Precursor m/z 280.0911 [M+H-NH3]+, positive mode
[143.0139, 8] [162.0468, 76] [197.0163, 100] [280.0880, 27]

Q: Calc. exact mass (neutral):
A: 296.1092
Q: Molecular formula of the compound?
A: C15H18ClFN2O
Q: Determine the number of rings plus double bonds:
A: 7
Q: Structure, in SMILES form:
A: NC1CCCN(C(=O)C2CC2c2c(F)cccc2Cl)C1
Q: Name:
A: 1-[2-(2-chloro-6-fluorophenyl)cyclopropanecarbonyl]piperidin-3-amine
Q: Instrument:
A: Bruker timsTOF Pro 2
Q: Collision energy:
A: 20 eV
Q: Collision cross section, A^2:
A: 161.4
